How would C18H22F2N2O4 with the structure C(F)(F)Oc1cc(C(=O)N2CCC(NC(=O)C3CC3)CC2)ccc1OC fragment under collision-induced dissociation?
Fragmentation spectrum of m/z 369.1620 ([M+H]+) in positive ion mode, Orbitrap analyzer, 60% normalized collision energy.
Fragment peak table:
# Big peaks (above 30% of base peak)
201.0372; 151.0397
# Mid-size peaks (5-30%)
191.0526; 123.0357; 113.0402; 110.0167; 97.0451; 95.0495
